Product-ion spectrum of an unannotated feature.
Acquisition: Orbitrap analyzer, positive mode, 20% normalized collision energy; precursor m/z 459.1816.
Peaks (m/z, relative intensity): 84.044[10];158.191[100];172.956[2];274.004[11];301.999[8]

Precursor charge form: [M+H]+. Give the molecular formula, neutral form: C22H32Cl2N2O4. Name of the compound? Lorglumide. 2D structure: CCCCCN(CCCCC)C(=O)C(CCC(=O)O)NC(=O)c1ccc(Cl)c(Cl)c1.
